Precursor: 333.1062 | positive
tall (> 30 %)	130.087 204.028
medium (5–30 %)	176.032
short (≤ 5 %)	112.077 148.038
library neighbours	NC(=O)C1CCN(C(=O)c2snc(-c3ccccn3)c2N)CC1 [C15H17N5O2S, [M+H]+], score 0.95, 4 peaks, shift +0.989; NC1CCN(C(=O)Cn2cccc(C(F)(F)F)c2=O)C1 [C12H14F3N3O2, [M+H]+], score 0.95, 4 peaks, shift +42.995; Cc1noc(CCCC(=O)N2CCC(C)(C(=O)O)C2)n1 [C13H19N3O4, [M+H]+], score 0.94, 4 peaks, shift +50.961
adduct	[M+H]+
neutral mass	332.0984
candidate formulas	C14H15F3N2O4 (+1.6 ppm), C19H18ClFO2 (+3.0 ppm), C12H20F3O5P (-3.4 ppm), C11H22ClFN2O4S (+4.9 ppm), C20H13FN2O2 (+8.5 ppm); 78 CHNOPSFCl formulas within 10 ppm
formula	C14H15F3N2O4
name	1-{2-[2-oxo-3-(trifluoromethyl)-1,2-dihydropyridin-1-yl]acetyl}piperidine-4-carboxylic acid
smiles	O=C(O)C1CCN(C(=O)Cn2cccc(C(F)(F)F)c2=O)CC1
instrument	Bruker timsTOF Pro 2
collision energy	20 eV
ccs	168.8
